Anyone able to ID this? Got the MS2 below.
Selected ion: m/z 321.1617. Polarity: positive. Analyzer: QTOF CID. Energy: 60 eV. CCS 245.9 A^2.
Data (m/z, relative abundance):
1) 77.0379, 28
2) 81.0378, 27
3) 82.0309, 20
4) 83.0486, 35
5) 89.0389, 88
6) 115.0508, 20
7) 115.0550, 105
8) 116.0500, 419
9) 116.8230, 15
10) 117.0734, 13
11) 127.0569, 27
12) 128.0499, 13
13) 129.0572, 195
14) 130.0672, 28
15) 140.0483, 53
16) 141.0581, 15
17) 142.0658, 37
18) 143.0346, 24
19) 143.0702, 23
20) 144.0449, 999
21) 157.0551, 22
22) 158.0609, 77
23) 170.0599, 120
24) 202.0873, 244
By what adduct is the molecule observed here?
[M+H]+
neutral_monoisotopic_mass:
320.1536
Assign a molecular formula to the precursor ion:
C17H22FN2O3+
Which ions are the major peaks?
170.0599 C11H8NO+, 144.0449 C9H6NO+, 140.0483 C10H6N+, 129.0572 C9H7N+, 116.0500 C8H6N+, 115.0550 C6H8FO+, 83.0486 C5H7O+
Any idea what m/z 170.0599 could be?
C11H8NO+
Product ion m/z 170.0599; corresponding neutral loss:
C6H14FNO2
Class-specific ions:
77.0379 = phenyl
Elemental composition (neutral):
C17H21FN2O3
RDBE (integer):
8
Identify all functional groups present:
amide; alcohol; methoxy; benzene ring; indole; pyrrolidine
Give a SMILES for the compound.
COCCn1cc(C(=O)N2CC(F)CC2CO)c2ccccc21
